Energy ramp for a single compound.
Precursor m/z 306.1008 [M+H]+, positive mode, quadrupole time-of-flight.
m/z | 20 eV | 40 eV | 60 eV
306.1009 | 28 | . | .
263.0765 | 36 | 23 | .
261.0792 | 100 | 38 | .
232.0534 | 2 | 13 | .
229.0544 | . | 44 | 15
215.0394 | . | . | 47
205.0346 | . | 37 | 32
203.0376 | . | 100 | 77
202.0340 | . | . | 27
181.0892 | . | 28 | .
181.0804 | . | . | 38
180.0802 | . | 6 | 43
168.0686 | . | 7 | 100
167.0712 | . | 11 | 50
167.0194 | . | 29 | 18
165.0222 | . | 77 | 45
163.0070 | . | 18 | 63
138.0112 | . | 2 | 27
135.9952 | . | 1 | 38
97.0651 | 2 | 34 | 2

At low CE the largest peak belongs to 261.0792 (C14H14ClN2O+); by high CE, 168.0686 (C11H8N2+) is largest.
{"fragments": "261.0792 C14H14ClN2O+, 229.0544 C13H10ClN2+, 215.0394 C12H8ClN2+, 203.0376 C11H8ClN2+, 168.0686 C11H8N2+, 165.0222 C8H6ClN2+, 163.0070 C8H4ClN2+, 138.0112 C7H5ClN+", "formula": "C15H16ClN3O2", "smiles": "Clc1ccc(C#N)c(N2CC3COCCC3(C(N)=O)C2)c1"}
